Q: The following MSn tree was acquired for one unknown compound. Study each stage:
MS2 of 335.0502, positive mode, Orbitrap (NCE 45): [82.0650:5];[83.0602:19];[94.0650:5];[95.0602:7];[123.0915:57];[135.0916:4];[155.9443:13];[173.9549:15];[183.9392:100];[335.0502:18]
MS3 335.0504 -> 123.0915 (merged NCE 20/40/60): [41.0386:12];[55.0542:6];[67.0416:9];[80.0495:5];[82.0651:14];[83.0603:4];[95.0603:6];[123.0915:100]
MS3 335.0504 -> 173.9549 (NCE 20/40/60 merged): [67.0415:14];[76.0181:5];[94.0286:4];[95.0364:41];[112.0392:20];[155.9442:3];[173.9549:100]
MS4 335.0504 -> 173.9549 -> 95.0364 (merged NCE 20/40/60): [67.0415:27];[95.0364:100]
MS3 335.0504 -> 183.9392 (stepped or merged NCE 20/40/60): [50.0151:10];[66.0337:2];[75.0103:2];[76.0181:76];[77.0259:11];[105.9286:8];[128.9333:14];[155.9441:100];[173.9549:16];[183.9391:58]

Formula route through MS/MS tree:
C14H16BrN4O+ -(C7H5BrN2O)-> C7H11N2+
C14H16BrN4O+ -(C8H13N3)-> C6H3BrNO+
Adduct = [M+H]+
Formula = C14H15BrN4O
Smiles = Cc1nccn1CC1CN(C(=O)c2cncc(Br)c2)C1
